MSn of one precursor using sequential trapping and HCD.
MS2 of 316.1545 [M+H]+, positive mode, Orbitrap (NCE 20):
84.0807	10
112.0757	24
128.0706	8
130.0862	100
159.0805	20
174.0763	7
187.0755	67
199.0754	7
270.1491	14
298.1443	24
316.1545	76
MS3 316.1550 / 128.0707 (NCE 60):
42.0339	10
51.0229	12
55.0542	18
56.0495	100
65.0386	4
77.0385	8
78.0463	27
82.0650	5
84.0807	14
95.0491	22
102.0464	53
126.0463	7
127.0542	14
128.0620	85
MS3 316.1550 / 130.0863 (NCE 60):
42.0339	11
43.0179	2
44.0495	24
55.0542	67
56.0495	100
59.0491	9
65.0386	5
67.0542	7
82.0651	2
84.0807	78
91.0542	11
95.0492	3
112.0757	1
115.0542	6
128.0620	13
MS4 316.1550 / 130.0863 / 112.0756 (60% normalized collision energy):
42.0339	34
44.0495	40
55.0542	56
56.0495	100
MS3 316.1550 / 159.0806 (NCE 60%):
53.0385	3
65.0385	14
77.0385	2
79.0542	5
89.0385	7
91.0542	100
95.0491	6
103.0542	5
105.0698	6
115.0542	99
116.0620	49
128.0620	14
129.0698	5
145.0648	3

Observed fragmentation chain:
C18H22NO4+, minus C12H12O2 gives C6H10NO2+
C18H22NO4+, minus C12H10O2 gives C6H12NO2+, minus H2O gives C6H10NO+
C18H22NO4+, minus C7H11NO3 gives C11H11O+
MolecularFormula:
C18H21NO4
Elucidated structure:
Cc1ccc2c(CC(=O)N3CCCC(C(=O)O)C3)coc2c1C
